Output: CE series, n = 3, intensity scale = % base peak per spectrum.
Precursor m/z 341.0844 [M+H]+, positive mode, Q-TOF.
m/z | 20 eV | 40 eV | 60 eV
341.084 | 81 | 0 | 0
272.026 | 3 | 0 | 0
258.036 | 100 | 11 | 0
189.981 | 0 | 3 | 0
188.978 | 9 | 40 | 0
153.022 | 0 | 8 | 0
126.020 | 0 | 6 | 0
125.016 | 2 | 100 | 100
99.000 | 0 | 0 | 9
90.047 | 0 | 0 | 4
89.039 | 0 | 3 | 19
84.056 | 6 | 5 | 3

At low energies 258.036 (C11H13ClNO2S+) dominates the spectrum; 125.016 (C7H6Cl+) does so at high energies.
FRAGMENTS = 258.036 C11H13ClNO2S+, 188.978 C7H6ClO2S+, 125.016 C7H6Cl+, 89.039 C7H5+
FORMULA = C14H17ClN4O2S
SMILES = Cc1cc(Cl)ccc1S(=O)(=O)N1CCCC1c1nncn1C
